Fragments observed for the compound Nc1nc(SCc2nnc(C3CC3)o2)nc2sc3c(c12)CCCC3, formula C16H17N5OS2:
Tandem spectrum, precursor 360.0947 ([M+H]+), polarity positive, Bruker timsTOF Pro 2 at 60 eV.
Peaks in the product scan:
**tall [30-100%]** 150.028; 163.033; 177.049; 189.048 [C10H9N2S+]; 191.065 [C10H11N2S+]; 204.060 [C10H10N3S+]; 236.032 [C10H10N3S2+]
**medium [5-30%]** 179.064
